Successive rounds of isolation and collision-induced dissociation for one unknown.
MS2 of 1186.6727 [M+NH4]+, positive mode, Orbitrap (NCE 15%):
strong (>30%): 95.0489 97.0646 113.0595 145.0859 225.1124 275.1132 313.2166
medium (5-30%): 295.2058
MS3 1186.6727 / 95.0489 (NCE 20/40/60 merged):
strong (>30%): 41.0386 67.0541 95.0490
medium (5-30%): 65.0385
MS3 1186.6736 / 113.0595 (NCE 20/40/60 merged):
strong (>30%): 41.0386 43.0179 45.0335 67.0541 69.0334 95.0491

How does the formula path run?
C60H100NO22+, minus C54H93NO21 gives C6H7O+
C60H100NO22+, minus C54H91NO20 gives C6H9O2+
- What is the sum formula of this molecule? C60H96O22
- Which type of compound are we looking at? Lipids and lipid-like molecules > Steroids and steroid derivatives
- Biosynthetic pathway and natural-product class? Terpenoids / Steroids
- Structure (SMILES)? CC=C(C)C(=O)OC1CC2C(CC=C3CC(OC4CC(OC)C(OC5CC(OC)C(OC6CC(OC)C(OC7CC(OC)C(OC8OC(CO)C(O)C(O)C8O)C(C)O7)C(C)O6)C(C)O5)C(C)O4)CCC32C)C2(O)CCC(C(C)=O)C12C
- Substance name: Hoodigoside I
- Known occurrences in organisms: Hoodia gordonii
